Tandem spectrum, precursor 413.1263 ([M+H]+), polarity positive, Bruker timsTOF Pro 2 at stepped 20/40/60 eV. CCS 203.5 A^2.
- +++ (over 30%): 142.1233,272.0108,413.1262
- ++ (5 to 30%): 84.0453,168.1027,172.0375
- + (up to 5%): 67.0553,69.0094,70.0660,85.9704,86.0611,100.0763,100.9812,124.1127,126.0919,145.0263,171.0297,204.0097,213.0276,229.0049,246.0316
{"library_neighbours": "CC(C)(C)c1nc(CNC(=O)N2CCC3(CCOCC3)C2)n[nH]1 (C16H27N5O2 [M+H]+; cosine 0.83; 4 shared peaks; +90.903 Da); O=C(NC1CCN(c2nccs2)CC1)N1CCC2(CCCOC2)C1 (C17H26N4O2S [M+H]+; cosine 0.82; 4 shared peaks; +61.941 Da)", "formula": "C18H19F3N4O2S", "fragments": "272.0108 C10H5F3N3OS+; 229.0049 C9H4F3N2S+; 168.1027 C9H14NO2+; 142.1233 C8H16NO+; 84.0453 C4H6NO+", "diagnostic_ions": "100.0763 = methylene-morpholinium", "rdbe": "10", "groups": "urea, benzene ring, morpholine, trifluoromethyl", "smiles": "CC1CN(C(=O)Nc2nnc(-c3ccc(C(F)(F)F)cc3)s2)CC(C2CC2)O1"}
